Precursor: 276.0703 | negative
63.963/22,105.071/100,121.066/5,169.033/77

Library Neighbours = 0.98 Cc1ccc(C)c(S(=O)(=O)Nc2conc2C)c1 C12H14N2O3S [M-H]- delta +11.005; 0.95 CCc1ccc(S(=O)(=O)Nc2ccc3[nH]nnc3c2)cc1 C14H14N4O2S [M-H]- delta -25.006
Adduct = [M-H]-
Formula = C14H15NO3S
Precursor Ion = C14H14NO3S-
Groups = phenol; aniline nitrogen; sulfonamide; benzene ring
Smiles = S(=O)(=O)(Nc1ccccc1O)c1ccc(C)cc1C
Name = N-(2-hydroxyphenyl)-2,4-dimethylbenzene-1-sulfonamide
Instrument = Bruker timsTOF Pro 2
Collision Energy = 40 eV
Ccs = 160.6
